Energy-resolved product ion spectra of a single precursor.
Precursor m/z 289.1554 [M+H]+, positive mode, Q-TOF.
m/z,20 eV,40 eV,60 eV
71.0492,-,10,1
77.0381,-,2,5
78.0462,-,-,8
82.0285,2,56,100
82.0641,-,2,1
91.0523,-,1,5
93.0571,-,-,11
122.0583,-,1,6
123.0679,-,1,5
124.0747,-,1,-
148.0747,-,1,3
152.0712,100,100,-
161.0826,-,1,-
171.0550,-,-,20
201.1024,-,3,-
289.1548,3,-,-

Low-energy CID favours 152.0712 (C8H10NO2+), whereas high-energy CID favours 82.0285 (C4H4NO+).
1. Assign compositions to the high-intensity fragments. 152.0712 C8H10NO2+; 93.0571 C6H7N+; 82.0285 C4H4NO+
2. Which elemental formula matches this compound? C16H20N2O3
3. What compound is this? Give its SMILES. COc1ccc(C)cc1NC(=O)c1c(C)noc1C(C)C
